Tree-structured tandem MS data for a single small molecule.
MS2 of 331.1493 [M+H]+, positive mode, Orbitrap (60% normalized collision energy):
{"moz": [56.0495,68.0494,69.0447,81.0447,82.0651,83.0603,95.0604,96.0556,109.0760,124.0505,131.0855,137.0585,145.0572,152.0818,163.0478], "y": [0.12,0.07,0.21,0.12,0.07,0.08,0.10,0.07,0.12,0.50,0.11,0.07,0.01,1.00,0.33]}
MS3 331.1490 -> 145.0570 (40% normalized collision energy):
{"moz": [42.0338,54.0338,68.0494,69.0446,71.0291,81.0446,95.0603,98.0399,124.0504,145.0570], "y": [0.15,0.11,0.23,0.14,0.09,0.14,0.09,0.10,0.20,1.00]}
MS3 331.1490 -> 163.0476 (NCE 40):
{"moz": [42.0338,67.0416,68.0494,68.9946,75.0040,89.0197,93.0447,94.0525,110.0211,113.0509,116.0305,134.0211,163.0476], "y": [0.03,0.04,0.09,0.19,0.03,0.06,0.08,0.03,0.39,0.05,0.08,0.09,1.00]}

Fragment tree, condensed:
C13H18F3N6O+ -(C7H11FN4O)-> C6H7F2N2+
C13H18F3N6O+ -(C7H12N4O)-> C6H6F3N2+
Question: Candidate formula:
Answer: C13H17F3N6O
Question: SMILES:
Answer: CCc1nn(C)cc1NC(=O)NCc1cc(C(F)(F)F)nn1C
